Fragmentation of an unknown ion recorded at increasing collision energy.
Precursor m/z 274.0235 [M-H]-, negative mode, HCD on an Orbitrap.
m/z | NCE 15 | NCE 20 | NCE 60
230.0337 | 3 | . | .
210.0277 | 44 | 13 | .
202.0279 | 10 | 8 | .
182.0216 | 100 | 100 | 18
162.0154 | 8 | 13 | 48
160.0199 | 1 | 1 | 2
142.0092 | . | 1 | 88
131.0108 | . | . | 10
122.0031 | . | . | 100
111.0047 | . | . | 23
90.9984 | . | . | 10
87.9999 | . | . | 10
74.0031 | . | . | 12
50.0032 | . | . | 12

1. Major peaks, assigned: 210.0277 C9H3F3N3-
2. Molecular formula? C10H5F4N3O2
3. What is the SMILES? O=C(O)c1nnn(-c2ccccc2F)c1C(F)(F)F
